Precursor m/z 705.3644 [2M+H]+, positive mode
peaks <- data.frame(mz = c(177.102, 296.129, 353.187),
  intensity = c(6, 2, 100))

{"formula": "C21H24N2O3", "precursor_ion": "C42H49N4O6+", "smiles": "CCOc1ccccc1CCC(=O)Nc1cccc(C(=O)NC2CC2)c1", "instrument": "Bruker timsTOF Pro 2", "collision_energy": "20 eV", "ccs": "263.1"}
